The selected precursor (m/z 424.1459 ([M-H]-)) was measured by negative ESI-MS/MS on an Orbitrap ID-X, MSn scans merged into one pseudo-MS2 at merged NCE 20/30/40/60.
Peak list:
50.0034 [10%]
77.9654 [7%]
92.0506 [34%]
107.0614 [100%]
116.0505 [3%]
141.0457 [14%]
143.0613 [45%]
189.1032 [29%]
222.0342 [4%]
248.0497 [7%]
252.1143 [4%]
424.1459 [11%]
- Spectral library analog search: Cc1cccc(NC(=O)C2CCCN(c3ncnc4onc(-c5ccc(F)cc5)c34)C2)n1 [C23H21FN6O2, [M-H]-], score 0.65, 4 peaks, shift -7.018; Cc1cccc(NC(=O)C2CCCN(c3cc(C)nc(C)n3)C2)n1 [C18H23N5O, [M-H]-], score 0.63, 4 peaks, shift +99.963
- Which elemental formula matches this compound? C21H23N5O3S
- Major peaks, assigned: 248.0497 C11H10N3O2S-; 189.1032 C11H13N2O-; 143.0613 C9H7N2-; 141.0457 C9H5N2-; 107.0614 C6H7N2-; 92.0506 C6H6N-; 77.9654 NO2S-; 50.0034 C3N-
- Which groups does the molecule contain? amide; sulfonamide; benzene ring; pyridine; piperidine; pyrazole
- What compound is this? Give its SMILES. Cc1ccc(NC(=O)C2CCCN(S(=O)(=O)c3cnn(-c4ccccc4)c3)C2)nc1
